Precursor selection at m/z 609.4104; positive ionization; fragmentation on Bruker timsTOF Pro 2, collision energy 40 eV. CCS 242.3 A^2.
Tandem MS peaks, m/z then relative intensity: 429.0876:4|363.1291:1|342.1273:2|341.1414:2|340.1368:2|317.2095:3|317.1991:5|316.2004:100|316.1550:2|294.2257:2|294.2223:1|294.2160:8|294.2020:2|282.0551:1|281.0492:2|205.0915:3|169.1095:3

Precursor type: [2M+Na]+
Identify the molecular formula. C16H27N3O2
MS2 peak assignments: 316.2004 C16H27N3NaO2+
